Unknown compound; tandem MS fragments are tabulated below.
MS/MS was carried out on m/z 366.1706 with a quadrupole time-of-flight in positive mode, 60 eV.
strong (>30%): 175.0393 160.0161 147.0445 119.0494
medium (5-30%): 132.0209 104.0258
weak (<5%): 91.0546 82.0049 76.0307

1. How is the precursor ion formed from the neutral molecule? [M+H]+
2. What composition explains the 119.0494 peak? C8H7O+
3. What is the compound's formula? C22H23NO4
4. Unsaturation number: 12
5. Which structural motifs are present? amide; alcohol; methoxy; benzene ring; piperidine; furan
6. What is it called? [(3R,4R)-1-(5-methoxy-1-benzofuran-3-carbonyl)-4-phenylpiperidin-3-yl]methanol
7. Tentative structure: COc1ccc2occ(C(=O)N3CCC(c4ccccc4)C(CO)C3)c2c1
